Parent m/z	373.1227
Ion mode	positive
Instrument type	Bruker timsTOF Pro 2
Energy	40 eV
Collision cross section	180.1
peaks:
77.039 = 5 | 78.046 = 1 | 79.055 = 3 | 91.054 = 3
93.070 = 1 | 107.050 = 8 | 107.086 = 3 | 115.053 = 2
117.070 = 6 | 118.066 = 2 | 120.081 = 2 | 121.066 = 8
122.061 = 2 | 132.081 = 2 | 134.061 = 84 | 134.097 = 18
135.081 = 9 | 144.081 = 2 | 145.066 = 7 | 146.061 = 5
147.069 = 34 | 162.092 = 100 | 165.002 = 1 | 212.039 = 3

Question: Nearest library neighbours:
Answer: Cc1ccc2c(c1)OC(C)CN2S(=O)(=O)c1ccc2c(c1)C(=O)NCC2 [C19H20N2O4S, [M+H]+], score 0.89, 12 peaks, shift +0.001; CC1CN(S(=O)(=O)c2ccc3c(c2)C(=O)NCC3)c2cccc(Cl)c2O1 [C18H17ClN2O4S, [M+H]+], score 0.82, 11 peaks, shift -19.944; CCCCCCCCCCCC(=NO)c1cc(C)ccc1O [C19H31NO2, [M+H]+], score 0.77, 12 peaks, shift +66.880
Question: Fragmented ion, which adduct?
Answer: [M+H]+
Question: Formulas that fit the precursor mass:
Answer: C19H20N2O4S (+2.8 ppm), C16H24N2O4S2 (-6.2 ppm), C8H21F4N6O2PS (+9.1 ppm), C17H20N6S2 (-9.8 ppm); 127 CHNOPSFCl formulas within 10 ppm
Question: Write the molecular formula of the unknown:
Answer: C19H20N2O4S
Question: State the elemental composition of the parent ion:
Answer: C19H21N2O4S+
Question: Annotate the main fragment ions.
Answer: 162.092 C10H12NO+, 147.069 C9H9NO+, 134.061 C8H8NO+
Question: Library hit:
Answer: 7-[(2,6-dimethyl-3,4-dihydro-2H-1,4-benzoxazin-4-yl)sulfonyl]-1,2,3,4-tetrahydroisoquinolin-1-one
Question: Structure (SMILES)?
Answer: Cc1ccc2c(c1)N(S(=O)(=O)c1ccc3c(c1)C(=O)NCC3)CC(C)O2
